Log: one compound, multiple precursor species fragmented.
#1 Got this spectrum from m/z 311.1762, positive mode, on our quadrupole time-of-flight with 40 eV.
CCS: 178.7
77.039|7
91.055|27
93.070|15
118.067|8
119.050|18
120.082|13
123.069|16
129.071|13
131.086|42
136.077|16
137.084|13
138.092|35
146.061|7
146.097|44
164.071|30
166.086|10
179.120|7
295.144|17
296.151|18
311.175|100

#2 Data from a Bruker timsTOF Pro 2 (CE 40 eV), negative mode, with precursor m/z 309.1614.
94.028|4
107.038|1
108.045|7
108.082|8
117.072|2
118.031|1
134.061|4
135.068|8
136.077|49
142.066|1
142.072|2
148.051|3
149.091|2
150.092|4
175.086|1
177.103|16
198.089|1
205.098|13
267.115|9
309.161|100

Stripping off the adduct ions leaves 310.1689 from 311.1762 as [M+H]+; 310.1687 from 309.1614 as [M-H]-.
FORMULA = C19H22N2O2
FRAGMENTS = from the [M-H]- precursor, 267.115 C16H15N2O2-, 205.098 C11H13N2O2-, 177.103 C10H13N2O-, 136.077 C8H10NO-, 108.082 C7H10N-
SMILES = c1(C(C)C)cc(C(=O)N2CCC(c3ccccc3)C2)cc(O)n1
NAME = 4-(3-phenylpyrrolidine-1-carbonyl)-6-(propan-2-yl)pyridin-2-ol
